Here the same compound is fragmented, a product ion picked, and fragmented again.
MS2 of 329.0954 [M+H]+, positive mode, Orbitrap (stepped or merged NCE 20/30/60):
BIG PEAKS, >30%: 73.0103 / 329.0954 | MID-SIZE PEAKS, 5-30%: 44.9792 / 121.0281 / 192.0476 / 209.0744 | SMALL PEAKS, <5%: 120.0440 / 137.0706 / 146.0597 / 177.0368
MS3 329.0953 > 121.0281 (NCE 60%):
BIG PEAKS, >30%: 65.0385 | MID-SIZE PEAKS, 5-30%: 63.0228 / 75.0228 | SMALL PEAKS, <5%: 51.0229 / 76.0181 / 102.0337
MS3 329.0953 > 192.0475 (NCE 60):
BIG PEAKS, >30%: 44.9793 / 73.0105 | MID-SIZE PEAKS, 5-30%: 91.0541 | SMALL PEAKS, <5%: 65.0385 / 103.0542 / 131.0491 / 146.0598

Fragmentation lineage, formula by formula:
C17H17N2O3S+ -(C10H12N2OS)-> C7H5O2+
C17H17N2O3S+ -(C7H7NO2)-> C10H10NOS+
Formula	C17H16N2O3S
Smiles	O=C(NN=Cc1cccc(OC2CSC2)c1)c1ccccc1O
